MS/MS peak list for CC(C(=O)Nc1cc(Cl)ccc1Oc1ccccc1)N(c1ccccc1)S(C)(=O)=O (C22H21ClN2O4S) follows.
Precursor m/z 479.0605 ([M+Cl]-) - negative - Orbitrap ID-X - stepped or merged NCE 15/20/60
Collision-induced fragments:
218.0368 100 = C12H9ClNO-
443.0848 51 = C22H20ClN2O4S-
224.0384 48 = C10H10NO3S-
78.9853 18 = CH3O2S-
365.1072 17 = C21H18ClN2O2-
63.9618 9 = O2S-
170.0271 8
363.0916 7
60.9748 5 = CHOS-
